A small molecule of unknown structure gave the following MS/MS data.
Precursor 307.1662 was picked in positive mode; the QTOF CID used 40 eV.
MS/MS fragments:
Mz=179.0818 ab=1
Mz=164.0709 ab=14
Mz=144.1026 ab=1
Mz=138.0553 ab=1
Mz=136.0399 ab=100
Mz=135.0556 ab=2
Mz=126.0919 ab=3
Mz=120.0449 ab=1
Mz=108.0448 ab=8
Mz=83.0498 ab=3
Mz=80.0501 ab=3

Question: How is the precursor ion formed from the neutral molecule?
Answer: [M+H]+
Question: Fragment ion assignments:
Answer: 164.0709 C9H10NO2+; 136.0399 C7H6NO2+; 108.0448 C6H6NO+
Question: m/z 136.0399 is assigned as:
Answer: C7H6NO2+
Question: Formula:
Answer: C16H22N2O4
Question: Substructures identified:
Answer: amide, pyridine, morpholine
Question: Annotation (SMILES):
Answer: CCOc1nc(C)ccc1C(=O)N1CCOCC12CCOC2
